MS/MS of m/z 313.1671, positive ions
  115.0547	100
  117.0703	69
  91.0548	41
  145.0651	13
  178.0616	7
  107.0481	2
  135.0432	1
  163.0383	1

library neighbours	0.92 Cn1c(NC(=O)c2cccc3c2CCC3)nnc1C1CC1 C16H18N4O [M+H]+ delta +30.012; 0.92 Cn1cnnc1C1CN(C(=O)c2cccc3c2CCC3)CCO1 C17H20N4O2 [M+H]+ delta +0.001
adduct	[M+H]+
candidate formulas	C9H22ClFN8O (+2.9 ppm), C17H20N4O2 (+3.8 ppm), C14H24N4O2S (-7.0 ppm); 30 CHNOPSFCl formulas within 10 ppm
formula	C17H20N4O2
fragments	117.0703 C9H9+, 115.0547 C9H7+, 91.0548 C7H7+
diagnostic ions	91.0548 = benzyl/tropylium
groups	amide; benzene ring; pyrazole
smiles	CC(C)c1n[nH]c(C(N)=O)c1NC(=O)c1cccc2c1CCC2
name	4-(2,3-dihydro-1H-indene-4-amido)-3-(propan-2-yl)-1H-pyrazole-5-carboxamide
instrument	Bruker timsTOF Pro 2
collision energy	60 eV
ccs	176.9
